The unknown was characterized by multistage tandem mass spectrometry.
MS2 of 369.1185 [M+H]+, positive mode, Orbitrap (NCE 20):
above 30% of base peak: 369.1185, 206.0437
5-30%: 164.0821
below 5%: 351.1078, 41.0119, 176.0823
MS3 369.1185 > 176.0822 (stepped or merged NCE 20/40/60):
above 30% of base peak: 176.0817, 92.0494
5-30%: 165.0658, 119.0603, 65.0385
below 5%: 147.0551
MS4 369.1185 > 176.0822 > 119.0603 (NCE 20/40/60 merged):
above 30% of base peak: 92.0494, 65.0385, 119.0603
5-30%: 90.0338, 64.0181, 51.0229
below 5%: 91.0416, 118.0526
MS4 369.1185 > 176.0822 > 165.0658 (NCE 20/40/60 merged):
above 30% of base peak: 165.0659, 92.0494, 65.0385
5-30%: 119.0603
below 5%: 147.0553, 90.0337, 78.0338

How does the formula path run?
C19H18FN4OS+ -(C10H8FNS)-> C9H10N3O+ -(C2H3NO)-> C7H7N2+
- Molecular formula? C19H17FN4OS
- Inferred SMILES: O=C(NCCc1csc(-c2ccc(F)cc2)n1)c1cc2c(nn1)CCC2
